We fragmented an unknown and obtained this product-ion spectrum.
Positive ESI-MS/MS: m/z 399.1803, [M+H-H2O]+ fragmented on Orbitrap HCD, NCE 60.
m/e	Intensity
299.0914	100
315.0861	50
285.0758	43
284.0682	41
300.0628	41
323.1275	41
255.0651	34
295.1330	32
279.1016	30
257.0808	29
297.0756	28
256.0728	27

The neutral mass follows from [M+H-H2O]+ as 399.1803 + 17.0033 = 416.1836 Da.
Within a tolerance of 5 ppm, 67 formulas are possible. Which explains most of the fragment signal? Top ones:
C23H28O7 +0.2 ppm, 100%
C21H30F2O4S +0.7 ppm, 88%
C16H28N6O5S -1.4 ppm, 82%
C15H32N2O9S +1.8 ppm, 82%
Of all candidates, C23H28O7 explains the product ions best (+0.2 ppm, RDBE 10).
Fragment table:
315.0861 C17H15O6+, loss of C6H12
300.0628 C16H12O6+, loss of C7H15
299.0914 C17H15O5+, loss of C6H12O
285.0758 C16H13O5+, loss of C7H14O
284.0682 C16H12O5+, loss of C7H15O
Suggested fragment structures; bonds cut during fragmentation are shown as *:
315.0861 *c1cc(OC)c(OC)c(OC)c1-c1c(*)cc2c(c1OC)OCO2
Identified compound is Gomisin O; C23H28O7; COc1cc2c(c(OC)c1OC)-c1c(cc3c(c1OC)OCO3)CC(C)C(C)C2O
Likely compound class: Phenylpropanoids and polyketides / Tannins
